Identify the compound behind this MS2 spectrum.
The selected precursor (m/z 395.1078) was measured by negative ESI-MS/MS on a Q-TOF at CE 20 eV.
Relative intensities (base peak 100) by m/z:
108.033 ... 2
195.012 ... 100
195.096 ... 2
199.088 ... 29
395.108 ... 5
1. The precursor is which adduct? [M-H]-
2. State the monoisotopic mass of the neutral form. 396.1144
3. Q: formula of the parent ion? C21H19N2O4S-
4. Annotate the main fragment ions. 199.088 C12H11N2O-, 195.012 C9H7O3S-
5. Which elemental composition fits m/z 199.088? C12H11N2O-
6. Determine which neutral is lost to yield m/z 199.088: C9H8O3S
7. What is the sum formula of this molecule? C21H20N2O4S
8. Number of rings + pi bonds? 13
9. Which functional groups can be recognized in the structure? amide; sulfone; benzene ring; pyridine
10. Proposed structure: CCS(=O)(=O)c1ccccc1C(=O)Nc1ccc(Oc2ccc(C)cc2)nc1
